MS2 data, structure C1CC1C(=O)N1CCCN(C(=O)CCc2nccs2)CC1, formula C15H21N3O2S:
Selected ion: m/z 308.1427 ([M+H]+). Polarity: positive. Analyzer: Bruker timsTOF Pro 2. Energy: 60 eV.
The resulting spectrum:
112.0220(100) <C5H6NS+> / 98.0063(55) <C4H4NS+> / 140.0169(34) <C6H6NOS+> / 101.1078(3) <C5H13N2+>
Collision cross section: 163.9
